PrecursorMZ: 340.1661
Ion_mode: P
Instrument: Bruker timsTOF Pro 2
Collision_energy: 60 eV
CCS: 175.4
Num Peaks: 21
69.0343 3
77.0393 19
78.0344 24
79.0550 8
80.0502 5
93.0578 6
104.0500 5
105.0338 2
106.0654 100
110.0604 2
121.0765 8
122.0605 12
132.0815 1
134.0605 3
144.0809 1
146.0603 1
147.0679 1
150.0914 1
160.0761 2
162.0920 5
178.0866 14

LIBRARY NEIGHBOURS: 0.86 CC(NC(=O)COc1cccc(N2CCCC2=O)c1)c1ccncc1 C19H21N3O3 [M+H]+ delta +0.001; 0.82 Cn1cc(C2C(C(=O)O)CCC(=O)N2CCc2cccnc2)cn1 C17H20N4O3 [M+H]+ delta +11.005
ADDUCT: [M+H]+
FORMULA: C19H21N3O3
DIAGNOSTIC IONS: 77.0393 = phenyl
SMILES: C(C)(NC(=O)COc1cccc(N2CCCC2=O)c1)c1cccnc1
NAME: 2-[3-(2-oxopyrrolidin-1-yl)phenoxy]-N-[1-(pyridin-3-yl)ethyl]acetamide
